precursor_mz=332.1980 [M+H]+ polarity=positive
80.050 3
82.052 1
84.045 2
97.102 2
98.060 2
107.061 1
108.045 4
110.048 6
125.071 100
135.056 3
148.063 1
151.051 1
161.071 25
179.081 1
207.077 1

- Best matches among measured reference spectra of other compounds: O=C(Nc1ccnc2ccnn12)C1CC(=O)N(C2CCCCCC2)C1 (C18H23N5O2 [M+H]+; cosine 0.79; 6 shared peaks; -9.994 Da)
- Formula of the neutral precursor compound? C18H25N3O3
- Give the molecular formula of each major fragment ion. 161.071 C9H9N2O+, 125.071 C6H9N2O+, 110.048 C5H6N2O+
- Any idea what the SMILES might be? COc1ccncc1NC(=O)C1CC(=O)N(C2CCC(C)CC2)C1
- Instrument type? Bruker timsTOF Pro 2
- Energy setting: 60 eV
- Collision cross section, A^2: 182.4
